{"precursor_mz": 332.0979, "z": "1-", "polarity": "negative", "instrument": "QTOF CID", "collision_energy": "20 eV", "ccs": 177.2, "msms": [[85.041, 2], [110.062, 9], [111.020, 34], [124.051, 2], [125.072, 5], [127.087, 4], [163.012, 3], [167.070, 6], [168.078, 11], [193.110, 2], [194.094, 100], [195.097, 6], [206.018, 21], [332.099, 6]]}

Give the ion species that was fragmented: [M-H]-. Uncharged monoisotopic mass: 333.1049. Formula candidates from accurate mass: C12H14F3N5O3 (+0.9 ppm), C15H16FN5OS (-2.4 ppm), C9H24ClN5O2S2 (-2.5 ppm); 66 CHNOPSFCl formulas within 10 ppm. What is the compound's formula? C12H14F3N5O3. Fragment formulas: 206.018 C6H3F3N3O2-; 194.094 C9H12N3O2-; 168.078 C7H10N3O2-; 163.012 C5H2F3N2O-; 127.087 C6H11N2O-; 125.072 C6H9N2O-; 111.020 C4H3N2O2-; 110.062 C6H8NO-. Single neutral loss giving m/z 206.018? C6H10N2O. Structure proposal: CC(C)c1cc(NC(=O)NC(C)c2nc(C(F)(F)F)no2)no1. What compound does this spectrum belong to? 3-[5-(propan-2-yl)-1,2-oxazol-3-yl]-1-{1-[3-(trifluoromethyl)-1,2,4-oxadiazol-5-yl]ethyl}urea.
